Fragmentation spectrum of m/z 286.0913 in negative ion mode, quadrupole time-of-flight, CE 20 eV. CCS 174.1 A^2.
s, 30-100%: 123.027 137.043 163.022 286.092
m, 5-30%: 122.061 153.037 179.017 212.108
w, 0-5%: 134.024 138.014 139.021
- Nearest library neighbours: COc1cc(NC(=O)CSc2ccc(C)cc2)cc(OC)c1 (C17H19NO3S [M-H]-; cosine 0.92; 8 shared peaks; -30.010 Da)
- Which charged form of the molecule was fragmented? [M-H]-
- Molecular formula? C16H17NO2S
- Precursor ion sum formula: C16H16NO2S-
- RDB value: 9
- Molecular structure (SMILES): COc1cccc(NC(=O)CSc2ccc(C)cc2)c1
